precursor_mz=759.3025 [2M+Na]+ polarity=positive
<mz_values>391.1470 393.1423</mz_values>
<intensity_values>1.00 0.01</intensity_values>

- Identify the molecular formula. C18H25FN2O3S
- Instrument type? Bruker timsTOF Pro 2
- CE: 20 eV
- CCS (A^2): 255.1
